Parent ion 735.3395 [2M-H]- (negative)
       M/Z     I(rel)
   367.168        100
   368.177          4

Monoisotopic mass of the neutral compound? 368.1736
Formula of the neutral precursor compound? C21H24N2O4
Interpreted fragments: 367.168 C21H23N2O4-
Which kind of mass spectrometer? Bruker timsTOF Pro 2
Collision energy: 20 eV
CCS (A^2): 269.9
